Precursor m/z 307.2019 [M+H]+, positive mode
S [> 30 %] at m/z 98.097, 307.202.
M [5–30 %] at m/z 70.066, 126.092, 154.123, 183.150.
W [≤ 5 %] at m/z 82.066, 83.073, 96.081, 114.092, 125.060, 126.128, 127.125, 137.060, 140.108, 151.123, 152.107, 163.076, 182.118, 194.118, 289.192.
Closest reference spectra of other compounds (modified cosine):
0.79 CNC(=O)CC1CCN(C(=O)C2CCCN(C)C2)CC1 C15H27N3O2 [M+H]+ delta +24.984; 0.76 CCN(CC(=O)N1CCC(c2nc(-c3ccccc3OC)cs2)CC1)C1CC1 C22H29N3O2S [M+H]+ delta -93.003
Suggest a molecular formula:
C17H26N2O3
Structure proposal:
COc1cccc(OC(C)CNC(=O)C2(C)CCCNC2)c1
Which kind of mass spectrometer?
Bruker timsTOF Pro 2
Collision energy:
stepped 20/40/60 eV
CCS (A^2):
174.4
